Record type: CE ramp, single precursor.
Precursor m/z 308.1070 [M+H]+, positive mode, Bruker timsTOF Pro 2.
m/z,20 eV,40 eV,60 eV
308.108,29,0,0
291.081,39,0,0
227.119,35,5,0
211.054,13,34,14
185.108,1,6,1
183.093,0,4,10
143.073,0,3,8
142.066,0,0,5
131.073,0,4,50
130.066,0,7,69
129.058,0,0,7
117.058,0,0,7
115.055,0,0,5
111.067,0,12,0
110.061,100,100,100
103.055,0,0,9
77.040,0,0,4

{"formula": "C14H17N3O3S", "smiles": "Cc1nc(CN2CCc3ccc(S(N)(=O)=O)cc32)oc1C"}
